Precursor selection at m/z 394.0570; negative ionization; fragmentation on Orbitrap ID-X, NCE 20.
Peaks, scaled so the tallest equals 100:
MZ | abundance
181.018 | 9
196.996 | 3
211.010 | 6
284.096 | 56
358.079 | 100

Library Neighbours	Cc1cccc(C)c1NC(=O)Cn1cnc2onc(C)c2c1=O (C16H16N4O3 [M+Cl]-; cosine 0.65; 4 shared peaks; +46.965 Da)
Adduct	[M+Cl]-
Candidate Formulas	C16H23ClNO2PS (+0.1 ppm), C16H17N5OS2 (+0.4 ppm), C12H22FNO6S2 (+0.9 ppm), C18H18ClN3OS (+4.7 ppm); 53 CHNOPSFCl formulas within 5 ppm
Formula	C16H17N5OS2
Fragments	358.079 C16H16N5OS2-, 196.996 C6H5N4S2-
Smiles	n1c(N)nc(SC)c(C#N)c1SCC(=O)Nc1c(C)cccc1C
Name	2-{[2-amino-5-cyano-6-(methylsulfanyl)-4-pyrimidinyl]sulfanyl}-N-(2,6-dimethylphenyl)acetamide
